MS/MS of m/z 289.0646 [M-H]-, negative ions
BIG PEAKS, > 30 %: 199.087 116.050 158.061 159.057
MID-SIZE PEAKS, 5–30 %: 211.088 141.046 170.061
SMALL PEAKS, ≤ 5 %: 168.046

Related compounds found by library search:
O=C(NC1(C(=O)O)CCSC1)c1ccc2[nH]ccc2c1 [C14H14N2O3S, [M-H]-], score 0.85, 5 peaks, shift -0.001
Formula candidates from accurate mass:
C14H14N2O3S (-2.2 ppm), C14H12ClFN4 (-5.4 ppm), C12H19O4PS (-7.9 ppm); 52 CHNOPSFCl formulas within 10 ppm
What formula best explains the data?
C14H14N2O3S
Give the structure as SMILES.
O=C(NC1(C(=O)O)CCSC1)c1cccc2cc[nH]c12
Instrument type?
Bruker timsTOF Pro 2
CE:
40 eV
Collision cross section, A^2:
174.1
